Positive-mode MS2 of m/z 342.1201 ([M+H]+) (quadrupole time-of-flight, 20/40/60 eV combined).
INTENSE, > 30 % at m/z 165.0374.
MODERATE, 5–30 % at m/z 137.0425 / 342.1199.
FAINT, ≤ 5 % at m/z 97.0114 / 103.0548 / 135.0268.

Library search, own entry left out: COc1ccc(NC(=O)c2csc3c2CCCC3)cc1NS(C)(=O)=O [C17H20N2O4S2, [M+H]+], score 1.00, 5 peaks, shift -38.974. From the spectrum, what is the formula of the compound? C16H23NO3S2. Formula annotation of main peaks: 165.0374 C9H9OS+; 137.0425 C8H9S+; 97.0114 C5H5S+. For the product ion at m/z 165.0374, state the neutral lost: C7H15NO2S. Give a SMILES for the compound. CS(=O)(=O)CC1CCCCN1C(=O)c1csc2c1CCCC2. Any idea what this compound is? 2-(methanesulfonylmethyl)-1-(4,5,6,7-tetrahydro-1-benzothiophene-3-carbonyl)piperidine.
